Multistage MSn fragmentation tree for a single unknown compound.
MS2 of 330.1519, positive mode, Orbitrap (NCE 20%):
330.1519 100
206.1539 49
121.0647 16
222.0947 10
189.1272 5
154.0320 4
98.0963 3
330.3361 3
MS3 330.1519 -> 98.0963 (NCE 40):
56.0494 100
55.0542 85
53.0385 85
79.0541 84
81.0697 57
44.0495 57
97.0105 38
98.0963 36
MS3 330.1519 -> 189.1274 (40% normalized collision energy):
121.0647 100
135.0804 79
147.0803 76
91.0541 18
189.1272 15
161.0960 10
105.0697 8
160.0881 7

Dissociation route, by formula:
C19H24NO2S+ -(C13H12O2S)-> C6H12N+
C19H24NO2S+ -(C6H7NOS)-> C13H17O+
Ion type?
[M+H]+
What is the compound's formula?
C19H23NO2S
Top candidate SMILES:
COc1ccc(C2CCCCN(C(=O)Cc3ccsc3)C2)cc1
